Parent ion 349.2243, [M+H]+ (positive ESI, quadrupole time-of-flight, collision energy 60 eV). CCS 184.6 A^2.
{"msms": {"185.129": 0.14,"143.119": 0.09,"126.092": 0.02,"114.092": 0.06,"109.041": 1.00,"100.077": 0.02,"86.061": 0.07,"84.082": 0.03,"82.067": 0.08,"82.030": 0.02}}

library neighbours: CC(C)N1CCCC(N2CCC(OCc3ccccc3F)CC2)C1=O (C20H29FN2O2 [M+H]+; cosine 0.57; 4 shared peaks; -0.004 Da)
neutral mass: 348.2161
formula: C18H28N4O3
fragments: 185.129 C9H17N2O2+, 143.119 C7H15N2O+, 109.041 C5H5N2O+
smiles: CC(=O)N1CCOC2CCN(C(=O)c3cn(C(C)(C)C)nc3C)CC21
